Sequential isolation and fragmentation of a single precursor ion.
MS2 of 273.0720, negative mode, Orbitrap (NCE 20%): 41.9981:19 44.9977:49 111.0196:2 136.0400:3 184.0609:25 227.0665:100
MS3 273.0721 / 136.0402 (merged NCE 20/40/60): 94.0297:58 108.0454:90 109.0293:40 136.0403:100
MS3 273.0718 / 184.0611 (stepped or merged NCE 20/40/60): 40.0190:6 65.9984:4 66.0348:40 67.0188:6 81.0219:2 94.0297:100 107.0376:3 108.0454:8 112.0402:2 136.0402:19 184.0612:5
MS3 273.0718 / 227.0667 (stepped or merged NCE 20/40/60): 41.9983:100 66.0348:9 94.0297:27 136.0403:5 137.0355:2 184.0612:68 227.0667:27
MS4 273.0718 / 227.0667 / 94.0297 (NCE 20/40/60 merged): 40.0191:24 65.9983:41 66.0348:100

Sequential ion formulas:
C10H13N2O7-, minus C3H7NO5 gives C7H6NO2-
C10H13N2O7-, minus C2H3NO3 gives C8H10NO4-
C10H13N2O7-, minus CH2O2 gives C9H11N2O5-
Q: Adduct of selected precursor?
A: [M+HCOO]-
Q: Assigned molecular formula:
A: C9H12N2O5
Q: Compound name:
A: 2'-DEOXYURIDINE
Q: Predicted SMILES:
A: O=c1ccn(C2CC(O)C(CO)O2)c(=O)[nH]1
Q: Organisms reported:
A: Homo sapiens, Escherichia coli
